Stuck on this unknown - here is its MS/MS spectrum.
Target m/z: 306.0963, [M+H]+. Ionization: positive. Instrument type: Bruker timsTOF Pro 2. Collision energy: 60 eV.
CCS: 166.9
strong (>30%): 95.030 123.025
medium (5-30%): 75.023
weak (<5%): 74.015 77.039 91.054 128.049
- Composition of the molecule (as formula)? C16H16FNO2S
- Which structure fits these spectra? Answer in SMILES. Cc1c(CS(C)=O)cccc1NC(=O)c1cccc(F)c1
